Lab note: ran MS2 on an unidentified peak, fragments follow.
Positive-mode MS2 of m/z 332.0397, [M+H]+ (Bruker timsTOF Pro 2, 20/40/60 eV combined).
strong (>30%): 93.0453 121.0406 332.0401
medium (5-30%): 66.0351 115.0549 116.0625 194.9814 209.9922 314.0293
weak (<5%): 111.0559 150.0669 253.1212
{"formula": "C15H14BrN3O", "smiles": "C(=O)(c1cnc(C)cn1)N1CCc2cc(Br)ccc2C1", "name": "6-bromo-2-(5-methylpyrazine-2-carbonyl)-1,2,3,4-tetrahydroisoquinoline"}
